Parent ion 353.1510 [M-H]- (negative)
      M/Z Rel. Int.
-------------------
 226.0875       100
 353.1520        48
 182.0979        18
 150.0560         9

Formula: C20H22N2O4
Fragments: 182.0979 C13H12N-
Smiles: CN(c1ccccc1)c1ccccc1C(=O)N1CCOC(CC(=O)O)C1
Instrument: Bruker timsTOF Pro 2
Collision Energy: 20 eV
Ccs: 185.2
